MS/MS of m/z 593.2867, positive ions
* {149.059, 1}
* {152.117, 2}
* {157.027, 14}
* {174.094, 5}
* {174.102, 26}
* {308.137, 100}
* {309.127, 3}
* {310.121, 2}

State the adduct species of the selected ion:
[2M+Na]+
Based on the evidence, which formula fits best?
C16H19N3O2
What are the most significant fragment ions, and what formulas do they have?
308.137 C16H19N3NaO2+; 157.027 C8H6NaO2+
Molecular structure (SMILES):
Cc1ccc(C(=O)N2CCCC(c3ccn[nH]3)C2)c(O)c1
Instrument:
Bruker timsTOF Pro 2
Collision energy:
40 eV
CCS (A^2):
234.7
